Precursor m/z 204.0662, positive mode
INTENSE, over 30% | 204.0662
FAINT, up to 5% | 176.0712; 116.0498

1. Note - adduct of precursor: [M+H]+
2. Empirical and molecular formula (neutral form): C11H9NO3
3. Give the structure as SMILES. Cc1oc(-c2ccccc2)nc1C(=O)O
4. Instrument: Orbitrap ID-X
5. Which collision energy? NCE 20%
